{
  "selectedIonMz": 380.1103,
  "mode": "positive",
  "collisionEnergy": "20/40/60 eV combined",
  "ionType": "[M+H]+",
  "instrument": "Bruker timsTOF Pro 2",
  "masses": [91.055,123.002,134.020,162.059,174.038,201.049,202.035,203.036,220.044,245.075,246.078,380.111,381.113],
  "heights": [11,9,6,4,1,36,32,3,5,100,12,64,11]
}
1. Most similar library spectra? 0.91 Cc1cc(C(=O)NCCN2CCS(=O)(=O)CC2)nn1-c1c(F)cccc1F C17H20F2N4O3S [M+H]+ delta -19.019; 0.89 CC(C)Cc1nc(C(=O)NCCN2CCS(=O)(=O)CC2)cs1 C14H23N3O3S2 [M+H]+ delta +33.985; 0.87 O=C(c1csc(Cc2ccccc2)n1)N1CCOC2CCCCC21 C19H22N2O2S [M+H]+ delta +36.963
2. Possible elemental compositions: C19H16F3NO4 (-0.3 ppm), C15H22ClNO8 (-1.0 ppm), C17H21N3O3S2 (+1.6 ppm); 133 CHNOPSFCl formulas within 10 ppm
3. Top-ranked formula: C17H21N3O3S2
4. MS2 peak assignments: 245.075 C13H13N2OS+; 201.049 C11H9N2S+; 162.059 C6H12NO2S+; 123.002 C5H3N2S+; 91.055 C7H7+
5. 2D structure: O=C(NCCN1CCS(=O)(=O)CC1)c1csc(Cc2ccccc2)n1
